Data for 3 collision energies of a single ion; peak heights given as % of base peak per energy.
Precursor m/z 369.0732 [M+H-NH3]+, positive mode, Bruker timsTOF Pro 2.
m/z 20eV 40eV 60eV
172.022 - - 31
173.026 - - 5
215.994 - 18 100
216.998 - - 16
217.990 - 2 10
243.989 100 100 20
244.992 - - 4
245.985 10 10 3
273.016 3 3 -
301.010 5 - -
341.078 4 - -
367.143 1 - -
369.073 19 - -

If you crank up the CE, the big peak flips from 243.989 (C12H6NOS2+) to 215.994 (C11H6NS2+).
1. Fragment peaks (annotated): 243.989 C12H6NOS2+; 215.994 C11H6NS2+; 172.022 C10H6NS+
2. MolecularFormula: C19H19N3O2S2
3. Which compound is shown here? 2-{1-[5-(1,3-benzothiazol-2-yl)thiophen-2-yl]-N-cyclopentylformamido}acetamide
4. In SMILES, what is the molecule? NC(=O)CN(C(=O)c1ccc(-c2nc3ccccc3s2)s1)C1CCCC1
